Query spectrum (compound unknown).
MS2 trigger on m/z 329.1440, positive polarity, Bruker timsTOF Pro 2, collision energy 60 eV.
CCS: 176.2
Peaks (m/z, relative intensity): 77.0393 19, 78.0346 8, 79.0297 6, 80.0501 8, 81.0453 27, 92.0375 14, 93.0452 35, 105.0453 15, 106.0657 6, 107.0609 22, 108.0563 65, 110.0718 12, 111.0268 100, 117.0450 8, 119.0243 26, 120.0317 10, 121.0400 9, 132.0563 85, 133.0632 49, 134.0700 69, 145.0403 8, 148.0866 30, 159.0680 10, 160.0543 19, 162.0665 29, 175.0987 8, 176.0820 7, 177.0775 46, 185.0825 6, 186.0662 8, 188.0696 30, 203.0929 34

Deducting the [M+H]+ adduct from the precursor gives 329.1440 - 1.0073 = 328.1367 Da.
Q: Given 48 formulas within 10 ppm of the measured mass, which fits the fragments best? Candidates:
C14H21FN4O2S -0.6 ppm, 90%
C17H20N4OS +2.9 ppm, 92%
C14H24N4OS2 -7.4 ppm, 85%
The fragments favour C17H20N4OS (+2.9 ppm; RDBE 10).
The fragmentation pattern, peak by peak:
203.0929 C10H11N4O+, loss of C7H10S
188.0696 C9H8N4O+, loss of C8H13S
177.0775 C8H9N4O+, loss of C9H12S
162.0665 C8H8N3O+, loss of C9H13NS
134.0700 C7H8N3+, loss of C10H13NOS
132.0563 C7H6N3+, loss of C10H15NOS
111.0268 C6H7S+, loss of C11H14N4O
Identified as 3-methyl-N-[(3-methylthiophen-2-yl)methyl]-N-(propan-2-yl)-[1,2,4]triazolo[4,3-a]pyridine-6-carboxamide (C17H20N4OS); SMILES: Cc1ccsc1CN(C(=O)c1ccc2nnc(C)n2c1)C(C)C
